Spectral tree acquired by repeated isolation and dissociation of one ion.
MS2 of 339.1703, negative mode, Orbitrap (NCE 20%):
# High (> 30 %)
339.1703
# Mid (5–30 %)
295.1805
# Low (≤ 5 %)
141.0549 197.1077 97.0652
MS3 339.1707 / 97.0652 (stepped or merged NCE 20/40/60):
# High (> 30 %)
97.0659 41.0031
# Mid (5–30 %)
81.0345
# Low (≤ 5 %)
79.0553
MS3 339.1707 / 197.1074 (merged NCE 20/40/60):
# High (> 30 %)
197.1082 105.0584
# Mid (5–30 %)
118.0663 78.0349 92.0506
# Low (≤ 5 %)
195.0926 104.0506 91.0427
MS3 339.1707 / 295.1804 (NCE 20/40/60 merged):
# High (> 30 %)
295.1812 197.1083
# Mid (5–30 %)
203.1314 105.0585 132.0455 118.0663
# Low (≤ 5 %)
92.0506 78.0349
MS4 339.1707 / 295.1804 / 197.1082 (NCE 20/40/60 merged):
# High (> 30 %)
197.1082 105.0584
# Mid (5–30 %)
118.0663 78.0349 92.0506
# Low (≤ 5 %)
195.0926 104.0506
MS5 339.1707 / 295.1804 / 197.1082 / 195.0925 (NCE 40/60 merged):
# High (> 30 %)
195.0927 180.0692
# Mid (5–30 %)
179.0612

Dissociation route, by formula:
C20H23N2O3-, minus C14H14N2O2 gives C6H9O-
C20H23N2O3-, minus C7H10O3 gives C13H13N2-
C20H23N2O3-, minus CO2 gives C19H23N2O-, minus C6H10O gives C13H13N2-, minus H2 gives C13H11N2-
1. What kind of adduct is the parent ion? [M-H]-
2. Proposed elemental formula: C20H24N2O3
3. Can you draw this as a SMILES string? O=C(CC(C)(C)CC(=O)O)Nc1cccc(CCc2ccncc2)c1
